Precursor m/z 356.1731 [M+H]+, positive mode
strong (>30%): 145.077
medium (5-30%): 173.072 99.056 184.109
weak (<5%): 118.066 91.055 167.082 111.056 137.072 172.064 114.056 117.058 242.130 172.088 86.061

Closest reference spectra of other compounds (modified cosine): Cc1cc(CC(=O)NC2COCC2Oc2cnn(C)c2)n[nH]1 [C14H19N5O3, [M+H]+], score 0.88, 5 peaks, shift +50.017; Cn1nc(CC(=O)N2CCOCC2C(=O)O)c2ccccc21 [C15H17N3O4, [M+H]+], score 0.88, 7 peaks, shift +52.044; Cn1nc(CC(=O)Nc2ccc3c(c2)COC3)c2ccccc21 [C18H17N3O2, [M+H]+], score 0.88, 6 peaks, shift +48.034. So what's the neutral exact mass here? 355.1644. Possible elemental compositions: C18H21N5O3 (+3.9 ppm), C15H23ClFN7 (-8.2 ppm), C11H26FN7OS2 (+9.6 ppm); 45 CHNOPSFCl formulas within 10 ppm. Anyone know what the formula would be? C18H21N5O3. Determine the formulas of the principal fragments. 184.109 C8H14N3O2+, 173.072 C10H9N2O+, 145.077 C9H9N2+, 99.056 C4H7N2O+. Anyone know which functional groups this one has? amide, benzene ring, pyrazole. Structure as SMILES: Cn1cc(OC2COCC2NC(=O)Cc2nn(C)c3ccccc23)cn1. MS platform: Bruker timsTOF Pro 2. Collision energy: 40 eV. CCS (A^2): 179.9.
